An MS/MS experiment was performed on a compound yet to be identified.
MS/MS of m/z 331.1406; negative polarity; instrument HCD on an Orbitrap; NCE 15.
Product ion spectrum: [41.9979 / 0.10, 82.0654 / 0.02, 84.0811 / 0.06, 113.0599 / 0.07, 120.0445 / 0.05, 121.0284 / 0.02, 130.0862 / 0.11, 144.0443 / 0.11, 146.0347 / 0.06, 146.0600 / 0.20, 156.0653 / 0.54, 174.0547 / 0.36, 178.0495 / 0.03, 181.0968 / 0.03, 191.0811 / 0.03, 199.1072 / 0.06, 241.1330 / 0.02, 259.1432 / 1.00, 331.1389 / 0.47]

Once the [M-H]- adduct is accounted for, M = 331.1406 + 1.0073 = 332.1479 Da.
Candidates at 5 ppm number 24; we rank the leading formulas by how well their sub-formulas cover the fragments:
C16H20N4O4 -1.7 ppm, 100%
C8H22ClFN8O3 -2.6 ppm, 77%
C15H23F2N2O2P +4.1 ppm, 75%
C10H21N8O3P +1.4 ppm, 64%
Most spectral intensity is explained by C16H20N4O4; it sits at -1.7 ppm with RDBE 9.
MS2 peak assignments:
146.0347 C7H4N3O-, loss of C9H15NO3
130.0862 C6H12NO2-, loss of C10H7N3O2
120.0445 C7H6NO-, loss of C9H13N3O3
113.0599 C6H9O2-, loss of C10H10N4O2
84.0811 C5H10N-, loss of C11H9N3O4
41.9979 CNO-, loss of C15H19N3O3; cyanate
Parts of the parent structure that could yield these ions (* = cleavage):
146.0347 *n1nnc2ccccc2c1=O
130.0862 *NC(CC(C)C)C(=O)O
113.0599 *C(CC(C)C)C(=O)O
84.0811 *NC(*)CC(C)C
What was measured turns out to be CC(C)CC(NC(=O)C(C)n1nnc2ccccc2c1=O)C(=O)O, i.e. C16H20N4O4.
Note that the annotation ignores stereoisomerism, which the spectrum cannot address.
